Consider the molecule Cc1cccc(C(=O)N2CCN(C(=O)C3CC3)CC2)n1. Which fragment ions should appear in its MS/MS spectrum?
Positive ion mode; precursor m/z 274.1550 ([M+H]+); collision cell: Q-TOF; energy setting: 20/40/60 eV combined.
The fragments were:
s (over 30%): [92.050 [C6H6N+] 163.087 [C9H11N2O+] 206.130 [C11H16N3O+] 274.156 [C15H20N3O2+]]
m (5 to 30%): [65.039 69.033 [C4H5O+] 119.061 [C7H7N2+] 120.045 [C7H6NO+] 188.119 [C11H14N3+]]
Collision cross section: 156.2
